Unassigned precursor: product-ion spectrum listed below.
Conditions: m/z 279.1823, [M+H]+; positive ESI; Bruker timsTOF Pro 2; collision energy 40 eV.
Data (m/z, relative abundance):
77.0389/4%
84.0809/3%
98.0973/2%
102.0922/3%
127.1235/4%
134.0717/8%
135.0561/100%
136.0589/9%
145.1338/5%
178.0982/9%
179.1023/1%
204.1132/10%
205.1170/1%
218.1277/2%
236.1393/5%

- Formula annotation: C14H22N4O2
- SMILES: [nH]1nc(C(=O)N2CCN(CC(C)O)CC2)c2c1CCC2
